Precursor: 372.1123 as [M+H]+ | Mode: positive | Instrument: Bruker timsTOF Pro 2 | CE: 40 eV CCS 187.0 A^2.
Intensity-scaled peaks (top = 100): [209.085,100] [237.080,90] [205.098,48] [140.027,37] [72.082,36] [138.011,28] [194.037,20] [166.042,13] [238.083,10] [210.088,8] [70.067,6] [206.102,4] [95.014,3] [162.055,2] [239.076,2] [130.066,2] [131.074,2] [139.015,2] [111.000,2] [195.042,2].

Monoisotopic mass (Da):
371.1037
Precursor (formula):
C19H19ClN3O3+
For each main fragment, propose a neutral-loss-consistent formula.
237.080 C12H14ClN2O+; 209.085 C11H14ClN2+; 140.027 C7H7ClN+
Formula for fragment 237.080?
C12H14ClN2O+
Product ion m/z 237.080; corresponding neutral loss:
C7H5NO2
MolecularFormula:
C19H18ClN3O3
How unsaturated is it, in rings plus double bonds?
12
What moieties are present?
lactam; tertiary amine; benzene ring; furan; aryl chloride
Translate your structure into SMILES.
CN(Cc1cc(-c2ccco2)on1)C1CCN(c2ccccc2Cl)C1=O
